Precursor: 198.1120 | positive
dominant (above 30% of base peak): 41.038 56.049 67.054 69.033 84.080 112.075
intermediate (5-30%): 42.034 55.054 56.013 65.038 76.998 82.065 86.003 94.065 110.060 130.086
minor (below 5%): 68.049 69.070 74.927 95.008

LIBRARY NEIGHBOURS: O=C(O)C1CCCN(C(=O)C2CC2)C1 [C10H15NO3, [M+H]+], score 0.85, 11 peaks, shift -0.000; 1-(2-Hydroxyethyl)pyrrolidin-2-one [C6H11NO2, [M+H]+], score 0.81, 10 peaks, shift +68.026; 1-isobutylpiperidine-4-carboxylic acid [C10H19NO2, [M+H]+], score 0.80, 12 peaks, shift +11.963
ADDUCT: [M+H]+
NEUTRAL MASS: 197.1052
FORMULA: C10H15NO3
DIAGNOSTIC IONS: 84.080 = tetrahydropyridinium (piperidine type)
SMILES: O=C(O)C1CCN(C(=O)C2CC2)CC1
INSTRUMENT: Orbitrap ID-X
COLLISION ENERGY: NCE 60%
